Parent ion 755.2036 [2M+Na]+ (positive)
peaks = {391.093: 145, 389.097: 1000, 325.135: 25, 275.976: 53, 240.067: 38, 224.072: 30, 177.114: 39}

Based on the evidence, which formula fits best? C17H22N2O3S2. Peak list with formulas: 389.097 C17H22N2NaO3S2+; 275.976 C10H7NNaO3S2+; 240.067 C9H15NNaO3S+. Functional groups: amide, sulfone, benzene ring, thiazole. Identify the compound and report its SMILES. CC1CCCCC1NC(=O)CS(=O)(=O)Cc1nc2ccccc2s1. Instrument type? Bruker timsTOF Pro 2. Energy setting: 60 eV. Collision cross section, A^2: 280.1.
